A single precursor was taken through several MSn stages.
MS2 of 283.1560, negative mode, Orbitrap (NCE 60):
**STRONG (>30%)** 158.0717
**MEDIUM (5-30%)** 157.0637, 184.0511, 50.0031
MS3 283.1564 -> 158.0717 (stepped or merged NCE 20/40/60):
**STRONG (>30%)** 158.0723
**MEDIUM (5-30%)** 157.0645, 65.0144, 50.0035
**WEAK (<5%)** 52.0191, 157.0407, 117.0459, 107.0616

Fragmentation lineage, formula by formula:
C16H19N4O- -(C7H11NO)-> C9H8N3-
Which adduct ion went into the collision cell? [M-H]-
Assigned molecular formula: C16H20N4O
Inferred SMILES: O=C(CCC1CCNC1)Nc1ccc(-n2cccn2)cc1
